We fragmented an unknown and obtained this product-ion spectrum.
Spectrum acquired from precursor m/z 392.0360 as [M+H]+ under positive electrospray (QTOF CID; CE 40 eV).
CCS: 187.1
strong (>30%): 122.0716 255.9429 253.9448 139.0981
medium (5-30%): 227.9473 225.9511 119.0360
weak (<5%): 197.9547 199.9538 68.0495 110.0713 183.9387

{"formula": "C15H14BrN5O3", "smiles": "O=C1COc2cc(Br)cc(C(=O)NCc3nc(C4CC4)n[nH]3)c2N1", "name": "7-bromo-N-[(3-cyclopropyl-1H-1,2,4-triazol-5-yl)methyl]-3-oxo-3,4-dihydro-2H-1,4-benzoxazine-5-carboxamide"}
